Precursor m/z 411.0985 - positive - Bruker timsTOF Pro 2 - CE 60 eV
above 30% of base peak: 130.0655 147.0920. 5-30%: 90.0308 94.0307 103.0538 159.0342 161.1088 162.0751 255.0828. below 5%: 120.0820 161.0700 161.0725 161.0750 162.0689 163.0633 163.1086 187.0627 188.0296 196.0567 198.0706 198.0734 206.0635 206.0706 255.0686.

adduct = [M+Na]+
neutral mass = 388.1093
formula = C19H20N2O5S
groups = ester; amide; methoxy; aniline nitrogen; sulfonamide; benzene ring
smiles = COC(=O)c1ccc(S(=O)(=O)N2CCCc3cccc(NC(C)=O)c32)cc1
